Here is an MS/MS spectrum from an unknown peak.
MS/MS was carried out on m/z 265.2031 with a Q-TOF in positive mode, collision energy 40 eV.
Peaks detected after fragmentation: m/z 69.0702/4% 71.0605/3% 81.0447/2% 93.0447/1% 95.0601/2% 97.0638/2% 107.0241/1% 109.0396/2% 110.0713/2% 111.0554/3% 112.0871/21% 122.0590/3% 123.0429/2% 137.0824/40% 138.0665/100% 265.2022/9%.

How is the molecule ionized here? [M+H]+. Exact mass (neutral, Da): 264.1950. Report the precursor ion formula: C14H25N4O+. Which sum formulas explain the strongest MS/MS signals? 138.0665 C6H8N3O+; 137.0824 C6H9N4+; 112.0871 C5H10N3+. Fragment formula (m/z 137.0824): C6H9N4+. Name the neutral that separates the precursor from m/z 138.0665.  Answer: C8H17N. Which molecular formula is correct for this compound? C14H24N4O. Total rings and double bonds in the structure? 5. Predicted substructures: amide; aniline nitrogen; pyrazole. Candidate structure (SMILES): Cc1nn(C)c(N)c1C(=O)NCC1CCCC1(C)C.
